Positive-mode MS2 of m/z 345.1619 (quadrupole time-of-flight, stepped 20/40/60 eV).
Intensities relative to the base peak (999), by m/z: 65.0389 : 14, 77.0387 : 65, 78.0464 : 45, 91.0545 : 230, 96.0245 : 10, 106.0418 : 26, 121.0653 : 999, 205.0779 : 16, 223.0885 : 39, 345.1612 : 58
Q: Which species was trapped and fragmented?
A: [M+H]+
Q: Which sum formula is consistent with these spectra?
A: C19H21FN2O3
Q: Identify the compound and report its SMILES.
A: COc1cccc(CN(CC2CCCO2)C(=O)c2ccc(F)cn2)c1
Q: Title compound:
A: 5-fluoro-N-[(3-methoxyphenyl)methyl]-N-[(oxolan-2-yl)methyl]pyridine-2-carboxamide
